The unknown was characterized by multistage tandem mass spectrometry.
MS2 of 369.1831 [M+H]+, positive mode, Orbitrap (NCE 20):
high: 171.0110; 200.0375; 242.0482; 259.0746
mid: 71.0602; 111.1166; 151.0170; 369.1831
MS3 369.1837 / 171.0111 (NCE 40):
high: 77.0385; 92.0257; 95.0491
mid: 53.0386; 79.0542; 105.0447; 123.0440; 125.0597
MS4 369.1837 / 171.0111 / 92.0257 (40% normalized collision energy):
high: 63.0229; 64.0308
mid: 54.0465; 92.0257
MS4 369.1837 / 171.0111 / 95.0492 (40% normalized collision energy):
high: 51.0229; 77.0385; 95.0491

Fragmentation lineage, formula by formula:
C18H29N2O4S+, minus C11H22N2O gives C7H7O3S+, minus CH3O2S gives C6H4O+
C18H29N2O4S+, minus C11H22N2O gives C7H7O3S+, minus CO2S gives C6H7O+
Neutral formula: C18H28N2O4S
Connectivity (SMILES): COc1ccc(S(=O)(=O)NCCC(=O)NC2CCCCCCC2)cc1
